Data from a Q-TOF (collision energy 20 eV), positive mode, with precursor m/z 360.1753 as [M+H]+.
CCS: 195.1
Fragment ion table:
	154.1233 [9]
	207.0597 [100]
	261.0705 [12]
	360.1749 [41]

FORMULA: C19H25N3O2S
SMILES: COc1cccc(-n2ccnc2SCCC(=O)NC2CCCCC2)c1
